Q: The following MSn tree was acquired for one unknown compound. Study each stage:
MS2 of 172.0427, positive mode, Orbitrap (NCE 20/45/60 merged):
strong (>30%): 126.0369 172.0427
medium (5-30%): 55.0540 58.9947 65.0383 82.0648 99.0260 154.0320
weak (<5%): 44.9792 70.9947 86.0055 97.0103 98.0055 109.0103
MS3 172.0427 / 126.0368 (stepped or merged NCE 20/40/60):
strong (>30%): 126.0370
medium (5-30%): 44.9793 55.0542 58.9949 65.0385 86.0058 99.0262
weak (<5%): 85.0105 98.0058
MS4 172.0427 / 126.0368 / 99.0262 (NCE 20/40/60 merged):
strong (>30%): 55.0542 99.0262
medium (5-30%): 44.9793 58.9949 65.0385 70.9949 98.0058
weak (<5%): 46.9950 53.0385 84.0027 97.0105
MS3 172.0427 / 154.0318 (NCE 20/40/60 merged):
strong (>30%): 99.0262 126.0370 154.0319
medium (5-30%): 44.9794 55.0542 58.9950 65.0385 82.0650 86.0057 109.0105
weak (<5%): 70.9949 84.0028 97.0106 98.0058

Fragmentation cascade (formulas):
C7H10NO2S+, minus CH2O2 gives C6H8NS+, minus CHN gives C5H7S+
C7H10NO2S+, minus H2O gives C7H8NOS+
What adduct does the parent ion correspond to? [M+H]+. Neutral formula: C7H9NO2S. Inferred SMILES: CC(C)c1scnc1C(=O)O.
